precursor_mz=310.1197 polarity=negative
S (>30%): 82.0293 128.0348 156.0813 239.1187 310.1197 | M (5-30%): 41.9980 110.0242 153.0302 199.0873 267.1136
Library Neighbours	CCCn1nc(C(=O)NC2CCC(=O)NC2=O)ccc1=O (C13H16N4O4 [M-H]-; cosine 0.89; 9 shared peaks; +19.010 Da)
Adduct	[M-H]-
Neutral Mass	311.1270
Formula	C17H17N3O3
Diagnostic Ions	41.9980 = cyanate
Smiles	Cc1ccc2nc(C)cc(C(=O)NC3CCC(=O)NC3=O)c2c1
Instrument	Orbitrap ID-X
Collision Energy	NCE 30
